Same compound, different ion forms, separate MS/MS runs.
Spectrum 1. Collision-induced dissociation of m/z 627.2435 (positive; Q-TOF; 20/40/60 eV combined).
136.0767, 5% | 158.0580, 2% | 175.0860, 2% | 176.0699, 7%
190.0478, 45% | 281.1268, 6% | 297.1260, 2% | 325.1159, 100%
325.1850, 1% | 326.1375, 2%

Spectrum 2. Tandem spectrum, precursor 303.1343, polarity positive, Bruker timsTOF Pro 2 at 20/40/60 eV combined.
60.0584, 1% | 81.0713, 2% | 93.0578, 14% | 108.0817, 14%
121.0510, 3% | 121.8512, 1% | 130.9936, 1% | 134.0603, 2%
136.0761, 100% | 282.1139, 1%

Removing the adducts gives 302.1271 from 627.2435 as [2M+Na]+; 302.1270 from 303.1343 as [M+H]+.
Formula	C16H18N2O4
Fragments	from the [M+H]+ precursor, 136.0761 C8H10NO+; 108.0817 C7H10N+; 93.0578 C6H7N+
Smiles	CC(C)c1[nH]ccc1C(=O)N1CCc2occc2C1C(=O)O
